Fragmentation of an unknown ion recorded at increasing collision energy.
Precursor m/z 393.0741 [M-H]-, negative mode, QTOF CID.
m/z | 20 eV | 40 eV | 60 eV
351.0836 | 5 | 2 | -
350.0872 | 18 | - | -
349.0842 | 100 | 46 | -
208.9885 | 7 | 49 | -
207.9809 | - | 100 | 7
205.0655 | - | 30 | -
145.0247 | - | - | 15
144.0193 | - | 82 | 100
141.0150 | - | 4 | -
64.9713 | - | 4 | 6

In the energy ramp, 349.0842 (C14H16F3N2O3S-) starts as the base peak and 144.0193 (C7H3F3-) ends as it.
{"fragments": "349.0842 C14H16F3N2O3S-; 208.9885 C7H4F3O2S-; 207.9809 C7H3F3O2S-; 205.0655 C7H13N2O3S-; 144.0193 C7H3F3-", "formula": "C15H17F3N2O5S", "smiles": "CC(C)N1CCN(S(=O)(=O)c2ccc(C(=O)O)c(C(F)(F)F)c2)CC1=O"}
